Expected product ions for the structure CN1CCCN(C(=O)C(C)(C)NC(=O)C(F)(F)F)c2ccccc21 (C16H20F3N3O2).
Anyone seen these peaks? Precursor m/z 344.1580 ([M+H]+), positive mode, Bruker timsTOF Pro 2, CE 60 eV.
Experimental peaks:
INTENSE [>30%]: 114.017 [C2H3F3NO+] 119.061 133.077 135.092 [C8H11N2+] 148.100 [C9H12N2+] 154.048 [C5H7F3NO+]. MODERATE [5-30%]: 68.996 [CF3+] 94.011 [C2H2F2NO+] 106.066 [C7H8N+] 130.066 132.077 144.081 [C10H10N+] 145.081 147.093 159.092 162.116 [C10H14N2+] 173.108 [C11H13N2+] 201.103 [C9H14FN2O2+] 215.119 216.126 [C13H16N2O+].
CCS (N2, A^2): 169.3
